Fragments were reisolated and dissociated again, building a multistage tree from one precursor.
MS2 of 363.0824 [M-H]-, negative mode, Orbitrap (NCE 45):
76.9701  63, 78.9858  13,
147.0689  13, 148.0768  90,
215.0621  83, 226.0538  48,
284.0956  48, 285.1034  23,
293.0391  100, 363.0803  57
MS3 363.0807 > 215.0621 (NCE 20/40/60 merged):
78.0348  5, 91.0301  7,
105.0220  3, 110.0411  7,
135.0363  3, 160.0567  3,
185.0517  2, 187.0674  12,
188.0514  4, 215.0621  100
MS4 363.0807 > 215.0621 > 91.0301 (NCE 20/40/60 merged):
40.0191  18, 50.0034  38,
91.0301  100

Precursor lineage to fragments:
C17H16FN2O4S- -(C5H8O3S)-> C12H8FN2O-
FORMULA: C17H17FN2O4S
CLASS: Benzoxazinones
SMILES: CC1(C)Oc2cc(NS(C)(=O)=O)ccc2N(c2ccc(F)cc2)C1=O
